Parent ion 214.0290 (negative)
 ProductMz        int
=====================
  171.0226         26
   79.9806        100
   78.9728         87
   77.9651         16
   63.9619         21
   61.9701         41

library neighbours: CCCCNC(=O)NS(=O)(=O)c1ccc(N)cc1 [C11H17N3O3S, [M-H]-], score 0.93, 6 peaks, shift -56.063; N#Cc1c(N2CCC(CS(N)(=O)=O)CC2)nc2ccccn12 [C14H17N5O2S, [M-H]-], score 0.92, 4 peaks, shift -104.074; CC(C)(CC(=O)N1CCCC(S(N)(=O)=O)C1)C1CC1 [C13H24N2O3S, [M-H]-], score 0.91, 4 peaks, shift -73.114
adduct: [M-H]-
formula: C7H9N3O3S
neutral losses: CHNO (isocyanic acid) to 171.0226
class: Benzenesulfonamides
groups: aniline nitrogen, sulfonamide, urea, benzene ring
name: Sulfacarbamide
smiles: O=S(=O)(NC(N)=O)c1ccc(N)cc1
instrument: Orbitrap ID-X
collision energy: NCE 60
